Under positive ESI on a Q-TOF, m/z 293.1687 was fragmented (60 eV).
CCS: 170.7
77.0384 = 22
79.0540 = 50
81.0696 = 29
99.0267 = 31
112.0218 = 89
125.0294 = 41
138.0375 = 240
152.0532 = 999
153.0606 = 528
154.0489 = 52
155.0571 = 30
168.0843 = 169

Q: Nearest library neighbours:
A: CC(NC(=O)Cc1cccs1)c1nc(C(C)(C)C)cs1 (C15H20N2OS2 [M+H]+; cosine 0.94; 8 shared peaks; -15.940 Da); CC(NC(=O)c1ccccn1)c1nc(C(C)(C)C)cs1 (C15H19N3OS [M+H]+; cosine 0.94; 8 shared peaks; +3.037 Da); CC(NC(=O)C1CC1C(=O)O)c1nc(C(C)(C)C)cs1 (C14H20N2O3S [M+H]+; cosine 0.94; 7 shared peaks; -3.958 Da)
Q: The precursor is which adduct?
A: [M+H-H2O]+
Q: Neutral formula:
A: C16H26N2O2S
Q: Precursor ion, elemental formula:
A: C16H25N2OS+
Q: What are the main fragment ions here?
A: 168.0843 C9H14NS+; 153.0606 C8H11NS+; 152.0532 C8H10NS+; 138.0375 C7H8NS+; 112.0218 C5H6NS+
Q: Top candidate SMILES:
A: c1(C(C)NC(=O)CC(C)(O)C2CC2)nc(C(C)(C)C)cs1
